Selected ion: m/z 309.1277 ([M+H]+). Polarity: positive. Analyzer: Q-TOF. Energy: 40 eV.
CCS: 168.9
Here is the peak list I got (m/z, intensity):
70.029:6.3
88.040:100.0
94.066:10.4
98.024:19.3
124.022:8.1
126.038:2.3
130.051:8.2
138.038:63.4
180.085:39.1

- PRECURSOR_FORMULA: C15H21N2O3S+
- Fragmentation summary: 180.085 C10H14NS+; 138.038 C7H8NS+; 98.024 C4H4NO2+; 94.066 C6H8N+; 88.040 C3H6NO2+
- Candidate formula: C15H20N2O3S
- What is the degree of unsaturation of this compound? 7
- Compound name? methyl N-[3-(2-methyl-2,3,4,5-tetrahydro-1,5-benzothiazepin-5-yl)-3-oxopropyl]carbamate
- What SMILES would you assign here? COC(=O)NCCC(=O)N1CCC(C)Sc2ccccc21
